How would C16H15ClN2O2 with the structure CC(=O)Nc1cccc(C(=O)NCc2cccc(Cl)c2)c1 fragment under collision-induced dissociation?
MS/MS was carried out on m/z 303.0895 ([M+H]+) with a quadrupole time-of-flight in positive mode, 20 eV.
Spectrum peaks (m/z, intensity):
STRONG at m/z 162.056 [C9H8NO2+] 303.090 [C16H16ClN2O2+] 125.016 [C7H6Cl+].
MEDIUM at m/z 136.076 [C8H10NO+] 286.063 [C16H13ClNO2+].
WEAK at m/z 161.071 [C9H9N2O+] 261.079 [C14H14ClN2O+].
Collision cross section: 175.3
